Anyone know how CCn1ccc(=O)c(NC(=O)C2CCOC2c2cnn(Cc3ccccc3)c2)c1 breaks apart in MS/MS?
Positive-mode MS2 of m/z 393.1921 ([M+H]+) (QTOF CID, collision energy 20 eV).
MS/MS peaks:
strong (>30%): 139.087 165.066
medium (5-30%): 229.134 375.182 393.193
CCS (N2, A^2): 189.0
